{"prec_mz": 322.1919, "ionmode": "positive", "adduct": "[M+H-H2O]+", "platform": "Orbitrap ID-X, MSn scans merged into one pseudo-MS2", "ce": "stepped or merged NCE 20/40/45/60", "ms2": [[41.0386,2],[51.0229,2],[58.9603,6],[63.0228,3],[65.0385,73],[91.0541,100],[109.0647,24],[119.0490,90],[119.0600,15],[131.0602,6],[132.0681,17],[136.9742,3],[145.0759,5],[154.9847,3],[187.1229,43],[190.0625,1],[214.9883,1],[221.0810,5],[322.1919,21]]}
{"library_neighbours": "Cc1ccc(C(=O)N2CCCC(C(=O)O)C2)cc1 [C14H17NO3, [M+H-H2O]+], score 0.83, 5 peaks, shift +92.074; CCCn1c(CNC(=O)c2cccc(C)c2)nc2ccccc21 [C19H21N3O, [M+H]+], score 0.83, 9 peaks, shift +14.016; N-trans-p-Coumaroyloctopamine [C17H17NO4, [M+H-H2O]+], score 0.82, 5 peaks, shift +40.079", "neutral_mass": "339.1947", "formula": "C20H25N3O2", "fragments": "187.1229 C12H15N2+, 132.0681 C8H8N2+, 119.0490 C8H7O+, 91.0541 C7H7+, 65.0385 C5H5+", "smiles": "Cc1ccc(C(=O)NCCCCCC(=O)Nc2ccccc2N)cc1"}
